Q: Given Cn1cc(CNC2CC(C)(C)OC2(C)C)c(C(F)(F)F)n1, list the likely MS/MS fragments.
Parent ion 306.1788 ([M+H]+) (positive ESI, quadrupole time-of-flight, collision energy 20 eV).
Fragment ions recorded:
picco 163.0483 int. 0.56, picco 232.1059 int. 0.10, picco 250.1168 int. 1.00, picco 306.1793 int. 0.08
CCS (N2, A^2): 167.1
